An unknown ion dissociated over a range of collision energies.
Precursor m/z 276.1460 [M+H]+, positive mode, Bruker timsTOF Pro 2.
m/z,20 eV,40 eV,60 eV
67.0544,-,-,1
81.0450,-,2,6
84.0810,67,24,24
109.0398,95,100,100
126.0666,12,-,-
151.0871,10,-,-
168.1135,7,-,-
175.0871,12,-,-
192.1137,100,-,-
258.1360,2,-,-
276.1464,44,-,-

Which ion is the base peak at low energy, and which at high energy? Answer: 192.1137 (C10H14N3O+) and 109.0398 (C5H5N2O+), respectively.
Fragments	192.1137 C10H14N3O+, 175.0871 C10H11N2O+, 126.0666 C5H8N3O+, 109.0398 C5H5N2O+, 84.0810 C5H10N+
Formula	C13H17N5O2
Smiles	Cc1c[nH]nc1C(=O)NC1CCCC1Oc1cn[nH]c1
